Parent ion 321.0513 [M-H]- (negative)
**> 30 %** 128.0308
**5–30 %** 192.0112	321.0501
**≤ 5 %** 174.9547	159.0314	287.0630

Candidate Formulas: C15H12F2N2O2S (-0.6 ppm), C9H11F5N2O5 (-0.7 ppm), C12H10F4N2O4 (+2.8 ppm), C12H19ClN2O2S2 (+2.9 ppm); 49 CHNOPSFCl formulas within 5 ppm
Formula: C15H12F2N2O2S
Precursor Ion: C15H11F2N2O2S-
Smiles: Fc1cc(F)cc(NC(=S)NCc2ccc3c(c2)OCO3)c1
Name: N-(1,3-benzodioxol-5-ylmethyl)-N'-(3,5-difluorophenyl)thiourea
Instrument: Orbitrap ID-X
Collision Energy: NCE 20%
